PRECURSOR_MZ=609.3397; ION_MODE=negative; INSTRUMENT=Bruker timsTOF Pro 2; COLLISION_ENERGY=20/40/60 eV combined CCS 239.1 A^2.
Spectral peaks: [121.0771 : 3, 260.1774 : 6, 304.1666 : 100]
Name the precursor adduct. [2M-H]-. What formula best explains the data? C16H23N3O3. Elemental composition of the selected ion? C32H45N6O6-. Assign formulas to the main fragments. 304.1666 C16H22N3O3-, 260.1774 C15H22N3O-. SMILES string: Cc1nc(C)c(C(=O)N2CCCC(CCC(=O)O)C2)nc1C.
